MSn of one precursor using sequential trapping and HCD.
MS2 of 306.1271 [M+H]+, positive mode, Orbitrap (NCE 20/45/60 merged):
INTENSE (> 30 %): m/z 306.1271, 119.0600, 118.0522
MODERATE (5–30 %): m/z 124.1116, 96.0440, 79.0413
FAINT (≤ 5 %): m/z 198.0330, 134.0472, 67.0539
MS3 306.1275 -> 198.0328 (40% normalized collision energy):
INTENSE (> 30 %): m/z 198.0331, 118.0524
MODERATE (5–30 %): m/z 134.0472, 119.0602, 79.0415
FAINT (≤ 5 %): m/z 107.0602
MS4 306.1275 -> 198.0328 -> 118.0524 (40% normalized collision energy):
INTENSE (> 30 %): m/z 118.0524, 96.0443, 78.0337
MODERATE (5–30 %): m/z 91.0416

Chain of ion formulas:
C15H20N3O2S+ -(C8H12)-> C7H8N3O2S+ -(H2NO2S)-> C7H6N2+
formula: C15H19N3O2S
smiles: O=S(=O)(c1cnc2ccccn12)N1CCCC(C2CC2)C1
